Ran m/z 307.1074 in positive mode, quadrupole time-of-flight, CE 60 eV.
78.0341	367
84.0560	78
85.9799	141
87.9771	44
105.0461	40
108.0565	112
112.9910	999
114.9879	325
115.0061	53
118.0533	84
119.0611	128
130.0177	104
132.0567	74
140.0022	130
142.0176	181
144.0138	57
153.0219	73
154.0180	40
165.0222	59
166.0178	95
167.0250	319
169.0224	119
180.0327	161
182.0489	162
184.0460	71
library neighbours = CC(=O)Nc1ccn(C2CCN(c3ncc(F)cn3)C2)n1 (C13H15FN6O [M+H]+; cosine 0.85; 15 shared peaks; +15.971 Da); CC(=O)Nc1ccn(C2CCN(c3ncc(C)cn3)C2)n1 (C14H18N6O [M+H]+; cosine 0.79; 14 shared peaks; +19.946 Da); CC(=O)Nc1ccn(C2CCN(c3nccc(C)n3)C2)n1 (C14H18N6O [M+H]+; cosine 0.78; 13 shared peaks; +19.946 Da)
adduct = [M+H]+
neutral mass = 306.0996
formula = C13H15ClN6O
precursor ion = C13H16ClN6O+
fragments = 182.0489 C8H9ClN3+; 180.0327 C8H7ClN3+; 142.0176 C5H5ClN3+; 112.9910 C4H2ClN2+; 78.0341 C5H4N+
groups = amide, pyrrolidine, pyrazole, pyrimidine, aryl chloride
smiles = CC(=O)Nc1ccn(C2CCN(c3ncc(Cl)cn3)C2)n1
